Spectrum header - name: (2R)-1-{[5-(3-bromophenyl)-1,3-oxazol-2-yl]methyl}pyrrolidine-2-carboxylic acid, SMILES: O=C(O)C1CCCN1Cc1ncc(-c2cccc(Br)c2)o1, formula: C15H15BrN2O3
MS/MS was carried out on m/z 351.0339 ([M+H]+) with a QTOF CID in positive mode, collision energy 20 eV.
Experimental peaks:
**MAJOR** 235.9711 [C10H7BrNO+]
**MODERATE** 128.0714 [C6H10NO2+], 180.9654, 305.0290 [C14H14BrN2O+], 351.0342 [C15H16BrN2O3+]
**MINOR** 100.0766 [C5H10NO+]
CCS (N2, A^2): 177.3
